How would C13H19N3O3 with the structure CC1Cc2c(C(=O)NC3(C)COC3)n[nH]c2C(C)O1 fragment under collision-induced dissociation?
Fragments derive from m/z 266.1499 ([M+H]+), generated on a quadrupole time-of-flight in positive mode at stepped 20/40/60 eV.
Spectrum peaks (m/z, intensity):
77.0400; 2.9,
106.0408; 6.3 C5H4N3+,
134.0721; 22.5 C7H8N3+,
135.0573; 16.5 C7H7N2O+,
178.0981; 69.6 C9H12N3O+,
266.1508; 100.0 C13H20N3O3+
